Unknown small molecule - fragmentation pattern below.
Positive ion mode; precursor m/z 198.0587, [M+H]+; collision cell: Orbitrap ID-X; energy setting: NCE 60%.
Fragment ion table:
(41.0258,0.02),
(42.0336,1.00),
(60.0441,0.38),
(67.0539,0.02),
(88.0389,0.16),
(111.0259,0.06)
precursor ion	C9H12NO2S+
formula	C9H11NO2S
rdbe	5
groups	carboxylic acid, tertiary amine, thiophene
smiles	c12ccsc1CCN(CC(=O)O)C2
